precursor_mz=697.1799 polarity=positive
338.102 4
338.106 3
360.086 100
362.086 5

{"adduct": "[2M+Na]+", "formula": "C14H18F3NO3S", "precursor_ion": "C28H36F6N2NaO6S2+", "instrument": "Bruker timsTOF Pro 2", "collision_energy": "40 eV", "ccs": "237.1"}
